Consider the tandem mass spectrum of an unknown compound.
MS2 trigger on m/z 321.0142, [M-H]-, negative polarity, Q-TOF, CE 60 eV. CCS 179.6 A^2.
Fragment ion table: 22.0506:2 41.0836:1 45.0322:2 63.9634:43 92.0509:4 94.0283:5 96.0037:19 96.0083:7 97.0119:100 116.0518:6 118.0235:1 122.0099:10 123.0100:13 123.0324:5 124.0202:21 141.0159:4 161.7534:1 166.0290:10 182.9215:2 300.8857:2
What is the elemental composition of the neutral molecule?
C11H15ClN2O3S2
Putative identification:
N-[2-(5-chlorothiophen-2-yl)ethyl]-1,1-dioxo-1lambda6-thiomorpholine-4-carboxamide
Resolved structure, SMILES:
O=C(NCCc1ccc(Cl)s1)N1CCS(=O)(=O)CC1
